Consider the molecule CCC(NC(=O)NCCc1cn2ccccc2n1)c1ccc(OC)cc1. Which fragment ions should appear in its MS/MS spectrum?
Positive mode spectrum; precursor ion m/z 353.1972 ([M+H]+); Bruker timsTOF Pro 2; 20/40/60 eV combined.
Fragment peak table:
188.083  100 [C10H10N3O+]
121.066  58 [C8H9O+]
149.097  49 [C10H13O+]
145.077  35 [C9H9N2+]
162.103  28 [C9H12N3+]
133.077  13 [C8H9N2+]
132.069  9 [C8H8N2+]
91.055  8 [C7H7+]
353.198  8 [C20H25N4O2+]
205.109  8 [C10H13N4O+]
134.075  2
Ion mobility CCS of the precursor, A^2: 186.9
